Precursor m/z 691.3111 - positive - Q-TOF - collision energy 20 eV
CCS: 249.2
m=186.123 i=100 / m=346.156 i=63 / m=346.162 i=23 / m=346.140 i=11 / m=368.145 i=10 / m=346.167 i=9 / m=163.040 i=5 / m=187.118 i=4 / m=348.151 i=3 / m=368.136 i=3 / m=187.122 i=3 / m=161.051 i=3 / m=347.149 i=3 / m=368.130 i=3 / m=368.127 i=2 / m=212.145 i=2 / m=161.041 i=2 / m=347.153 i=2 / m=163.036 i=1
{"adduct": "[2M+H]+", "formula": "C18H23N3O2S", "fragments": "186.123 C8H16N3O2+", "smiles": "CC(=O)N1CCCN(C(=O)NC(C)c2csc3ccccc23)CC1"}
